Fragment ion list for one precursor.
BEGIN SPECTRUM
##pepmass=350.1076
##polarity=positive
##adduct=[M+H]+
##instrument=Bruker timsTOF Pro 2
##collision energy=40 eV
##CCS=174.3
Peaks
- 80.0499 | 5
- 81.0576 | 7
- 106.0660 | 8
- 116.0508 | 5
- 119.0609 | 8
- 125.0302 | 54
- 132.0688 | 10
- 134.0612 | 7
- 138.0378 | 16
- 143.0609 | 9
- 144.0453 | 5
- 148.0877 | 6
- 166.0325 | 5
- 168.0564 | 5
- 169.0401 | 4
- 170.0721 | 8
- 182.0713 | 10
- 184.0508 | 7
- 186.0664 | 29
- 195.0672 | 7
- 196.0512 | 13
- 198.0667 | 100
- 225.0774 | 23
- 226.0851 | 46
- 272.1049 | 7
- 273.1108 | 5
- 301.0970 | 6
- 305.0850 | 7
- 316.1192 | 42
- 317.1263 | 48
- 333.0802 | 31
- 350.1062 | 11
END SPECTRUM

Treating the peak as [M+H]+ leaves a neutral of 350.1076 - 1.0073 = 349.1003 Da.
Exam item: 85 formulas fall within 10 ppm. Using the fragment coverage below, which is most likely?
C10H17ClFN9S +0.9 ppm, 96%
C15H16FN5O2S -1.6 ppm, 99%
C18H15N5OS +1.7 ppm, 99%
C16H20N3O2PS -3.0 ppm, 99%
C17H20ClN3OS -3.5 ppm, 98%
Tie-break: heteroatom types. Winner C18H15N5OS (+1.7 ppm, RDBE 14); runner-up C15H16FN5O2S needs more element kinds.
Identify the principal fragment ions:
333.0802 C18H13N4OS+, loss of ammonia (H3N)
226.0851 C12H10N4O+, loss of C6H6NS
225.0774 C12H9N4O+, loss of C6H7NS
196.0512 C11H6N3O+, loss of C7H10N2S
195.0672 C11H7N4+, loss of C7H9NOS
138.0378 C7H8NS+, loss of C11H8N4O
125.0302 C6H7NS+, loss of C12H9N4O
Verdict: Cc1ccc(SCc2nc3c(cnn3-c3ccccc3)c(=O)[nH]2)nc1 (formula C18H15N5OS).
